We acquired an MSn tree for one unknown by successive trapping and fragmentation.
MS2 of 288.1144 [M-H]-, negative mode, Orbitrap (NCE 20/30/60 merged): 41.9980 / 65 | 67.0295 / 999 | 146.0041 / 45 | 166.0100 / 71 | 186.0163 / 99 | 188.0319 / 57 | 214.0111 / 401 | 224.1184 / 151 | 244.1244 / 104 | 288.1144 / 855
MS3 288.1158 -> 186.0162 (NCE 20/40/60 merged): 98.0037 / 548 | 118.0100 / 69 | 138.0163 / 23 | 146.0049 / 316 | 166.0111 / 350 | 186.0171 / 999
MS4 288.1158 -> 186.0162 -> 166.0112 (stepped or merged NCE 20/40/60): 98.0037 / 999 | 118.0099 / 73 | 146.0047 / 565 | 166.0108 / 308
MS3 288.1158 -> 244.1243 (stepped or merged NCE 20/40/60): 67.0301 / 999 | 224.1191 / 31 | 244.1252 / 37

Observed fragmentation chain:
C15H15FN3O2- -(CO2)-> C14H15FN3-
Q: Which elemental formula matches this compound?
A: C15H16FN3O2
Q: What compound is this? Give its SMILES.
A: O=C(O)c1cc(F)cc(N2CCC(n3cccn3)CC2)c1
Q: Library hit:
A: 3-(4-(1H-PYRAZOL-1-YL)PIPERIDIN-1-YL)-5-FLUOROBENZOIC ACID
